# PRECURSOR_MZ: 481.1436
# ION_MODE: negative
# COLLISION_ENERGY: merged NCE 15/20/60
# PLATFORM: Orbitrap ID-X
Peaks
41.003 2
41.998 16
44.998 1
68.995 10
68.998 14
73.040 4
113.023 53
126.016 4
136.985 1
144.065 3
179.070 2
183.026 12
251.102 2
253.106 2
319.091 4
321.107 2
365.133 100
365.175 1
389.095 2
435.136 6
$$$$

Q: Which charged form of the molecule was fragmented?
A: [M+HCOO]-
Q: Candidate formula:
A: C18H23F3N2O7
Q: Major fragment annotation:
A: 435.136 C18H22F3N2O7-, 365.133 C15H20F3N2O5-, 319.091 C13H14F3N2O4-, 68.998 C3HO2-, 41.998 CNO-
Q: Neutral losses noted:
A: CH2O2 (formic acid from the adduct) to 435.136
Q: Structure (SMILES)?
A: CCOC(=O)C1C(c2cc(OC)c(OC)c(OC)c2)NC(=O)N(C)C1(O)C(F)(F)F
